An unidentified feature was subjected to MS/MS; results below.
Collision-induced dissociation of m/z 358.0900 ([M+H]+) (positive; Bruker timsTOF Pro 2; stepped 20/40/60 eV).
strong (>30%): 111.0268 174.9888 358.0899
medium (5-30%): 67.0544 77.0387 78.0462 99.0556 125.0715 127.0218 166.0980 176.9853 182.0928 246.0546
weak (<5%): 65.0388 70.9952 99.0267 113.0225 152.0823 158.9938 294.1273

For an [M+H]+ ion, the uncharged species has mass 358.0900 - 1.0073 = 357.0827 Da.
There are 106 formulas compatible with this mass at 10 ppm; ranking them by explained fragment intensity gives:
C11H20FN3O5S2 -0.3 ppm, 100%
C13H17FN5O2PS +0.7 ppm, 100%
C12H13F2N7O2S +2.2 ppm, 100%
C14H19N3O4S2 +2.9 ppm, 100%
Candidate C14H19N3O4S2 preferred (+2.9 ppm, RDBE 7); candidates such as C11H20FN3O5S2 achieve the same coverage only with more heteroatom kinds.
Explained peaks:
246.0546 C8H12N3O4S+, loss of C6H8S
182.0928 C8H12N3O2+, loss of C6H8O2S2
174.9888 C6H7O2S2+, loss of C8H13N3O2
166.0980 C8H12N3O+, loss of C6H8O3S2
152.0823 C7H10N3O+, loss of C7H10O3S2
125.0715 C6H9N2O+, loss of C8H11NO3S2
111.0268 C6H7S+, loss of C8H13N3O4S
99.0556 C4H7N2O+, loss of C10H13NO3S2
Putative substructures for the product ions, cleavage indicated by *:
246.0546 *S(=O)(=O)N1CCOC(c2nnc(CC)o2)C1
182.0928 *N1CCOC(c2nnc(CC)o2)C1
174.9888 *S(=O)(=O)c1cc(C)sc1C
125.0715 *CC(*)c1nnc(CC)o1
With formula C14H19N3O4S2, the structure that explains the spectrum is CCc1nnc(C2CN(S(=O)(=O)c3cc(C)sc3C)CCO2)o1.
